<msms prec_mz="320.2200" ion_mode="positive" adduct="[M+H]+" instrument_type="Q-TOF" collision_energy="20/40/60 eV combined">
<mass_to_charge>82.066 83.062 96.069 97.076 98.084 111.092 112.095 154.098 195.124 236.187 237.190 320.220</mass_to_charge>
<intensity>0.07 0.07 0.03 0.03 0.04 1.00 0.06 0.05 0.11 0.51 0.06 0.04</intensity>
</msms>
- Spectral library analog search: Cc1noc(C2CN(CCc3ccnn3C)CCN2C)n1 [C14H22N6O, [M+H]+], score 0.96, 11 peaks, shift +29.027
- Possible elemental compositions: C15H25N7O (+2.1 ppm), C13H30N5O2P (-3.1 ppm), C15H33N3S2 (+3.6 ppm), C17H31F2NS (-5.7 ppm), C10H25F4N7 (+6.2 ppm); 14 CHNOPSFCl formulas within 10 ppm
- State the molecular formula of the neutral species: C15H25N7O
- Molecular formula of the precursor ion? C15H26N7O+
- Give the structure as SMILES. Cc1noc(C2CN(Cc3ncnn3CC(C)C)CCN2C)n1
